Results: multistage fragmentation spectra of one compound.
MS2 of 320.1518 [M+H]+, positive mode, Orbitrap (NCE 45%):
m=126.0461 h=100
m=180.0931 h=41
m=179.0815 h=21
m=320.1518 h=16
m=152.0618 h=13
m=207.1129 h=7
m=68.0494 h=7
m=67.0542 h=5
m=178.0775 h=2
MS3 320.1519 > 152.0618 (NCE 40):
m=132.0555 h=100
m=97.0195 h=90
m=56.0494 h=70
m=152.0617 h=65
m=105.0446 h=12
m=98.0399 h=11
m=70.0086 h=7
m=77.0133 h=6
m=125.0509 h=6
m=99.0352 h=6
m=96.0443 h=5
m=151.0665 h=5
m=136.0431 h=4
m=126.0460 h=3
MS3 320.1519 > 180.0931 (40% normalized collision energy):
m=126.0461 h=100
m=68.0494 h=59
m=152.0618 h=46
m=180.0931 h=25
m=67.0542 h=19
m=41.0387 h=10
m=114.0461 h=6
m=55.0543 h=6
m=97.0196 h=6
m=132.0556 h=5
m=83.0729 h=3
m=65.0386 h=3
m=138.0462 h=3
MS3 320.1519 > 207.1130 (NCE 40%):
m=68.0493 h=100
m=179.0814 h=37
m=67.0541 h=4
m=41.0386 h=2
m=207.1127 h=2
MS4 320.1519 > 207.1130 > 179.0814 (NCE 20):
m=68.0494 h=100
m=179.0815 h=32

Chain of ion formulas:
C15H19FN5O2+ -(C8H12N2O2)-> C7H7FN3+
C15H19FN5O2+ -(C6H8N2O2)-> C9H11FN3+
C15H19FN5O2+ -(C4H4FN3)-> C11H15N2O2+ -(C2H4)-> C9H11N2O2+
1. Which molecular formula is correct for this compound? C15H18FN5O2
2. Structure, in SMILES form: O=C1CN(C2CCN(c3ncncc3F)CC2)C(=O)N1C1CC1
